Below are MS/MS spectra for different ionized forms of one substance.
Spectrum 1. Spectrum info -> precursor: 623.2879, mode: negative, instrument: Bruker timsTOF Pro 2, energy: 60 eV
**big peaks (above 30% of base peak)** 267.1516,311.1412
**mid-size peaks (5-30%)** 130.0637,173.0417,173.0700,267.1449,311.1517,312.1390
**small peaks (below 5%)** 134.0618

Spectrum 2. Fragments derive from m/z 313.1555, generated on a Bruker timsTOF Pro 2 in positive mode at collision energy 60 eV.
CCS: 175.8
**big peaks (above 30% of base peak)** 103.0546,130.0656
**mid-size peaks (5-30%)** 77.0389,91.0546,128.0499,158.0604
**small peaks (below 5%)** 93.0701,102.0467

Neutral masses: 312.1476 from 623.2879 as [2M-H]-; 312.1482 from 313.1555 as [M+H]+.
Question: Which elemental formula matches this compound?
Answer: C18H20N2O3
Question: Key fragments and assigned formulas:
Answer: from the [2M-H]- precursor, 311.1412 C18H19N2O3-; 267.1516 C17H19N2O-; 134.0618 C8H8NO-
Question: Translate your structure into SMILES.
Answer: Cn1ccc2c(C(=O)N3CCC4(CC3)CC4C(=O)O)cccc21
Question: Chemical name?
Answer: 6-(1-methyl-1H-indole-4-carbonyl)-6-azaspiro[2.5]octane-1-carboxylic acid
